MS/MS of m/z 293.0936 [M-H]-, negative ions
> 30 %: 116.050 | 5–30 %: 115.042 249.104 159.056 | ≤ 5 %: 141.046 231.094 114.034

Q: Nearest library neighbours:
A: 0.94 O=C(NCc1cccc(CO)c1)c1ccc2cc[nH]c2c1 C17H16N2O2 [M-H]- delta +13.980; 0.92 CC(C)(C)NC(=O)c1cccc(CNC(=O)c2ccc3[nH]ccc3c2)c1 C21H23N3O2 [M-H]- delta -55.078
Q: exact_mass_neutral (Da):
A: 294.1004
Q: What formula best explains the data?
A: C17H14N2O3
Q: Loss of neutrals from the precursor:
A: CO2 (carbon dioxide) to 249.104
Q: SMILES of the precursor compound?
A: O=C(O)c1cccc(CNC(=O)c2ccc3[nH]ccc3c2)c1
Q: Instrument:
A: Bruker timsTOF Pro 2
Q: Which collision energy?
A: 40 eV
Q: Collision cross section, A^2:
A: 180.1
